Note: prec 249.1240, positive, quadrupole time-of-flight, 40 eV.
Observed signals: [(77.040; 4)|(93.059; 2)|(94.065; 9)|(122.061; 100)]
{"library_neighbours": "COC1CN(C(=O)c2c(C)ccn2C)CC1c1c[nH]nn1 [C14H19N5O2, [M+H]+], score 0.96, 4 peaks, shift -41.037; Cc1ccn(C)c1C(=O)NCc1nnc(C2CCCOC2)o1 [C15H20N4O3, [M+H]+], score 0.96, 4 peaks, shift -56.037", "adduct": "[M+H-NH3]+", "neutral_mass": "265.1426", "formula": "C13H19N3O3", "smiles": "COC1CC(C(N)=O)N(C(=O)c2ccc(C)n2C)C1"}
